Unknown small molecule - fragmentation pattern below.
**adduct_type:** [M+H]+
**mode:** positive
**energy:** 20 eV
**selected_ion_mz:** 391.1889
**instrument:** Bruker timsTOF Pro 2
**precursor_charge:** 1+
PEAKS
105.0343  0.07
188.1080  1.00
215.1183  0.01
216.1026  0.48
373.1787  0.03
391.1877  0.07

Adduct [M+H]+ -> M = 391.1889 - 1.0073 = 390.1816 Da
105 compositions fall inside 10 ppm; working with C21H22N6O2 (+3.1 ppm; RDBE 14).
Observed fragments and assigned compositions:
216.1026 C13H14NO2+, loss of C8H9N5
188.1080 C12H14NO+, loss of C9H9N5O
105.0343 C7H5O+, loss of C14H18N6O; benzoyl
Cleaved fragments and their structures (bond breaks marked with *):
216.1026 *C(=O)C1(C)CCCN1C(=O)c1ccccc1
188.1080 *C1(C)CCCN1C(=O)c1ccccc1
105.0343 *C(=O)c1ccccc1
Pretty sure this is CC1(C(=O)NCc2nnnn2-c2ccccc2)CCCN1C(=O)c1ccccc1 - formula checks out as C21H22N6O2.
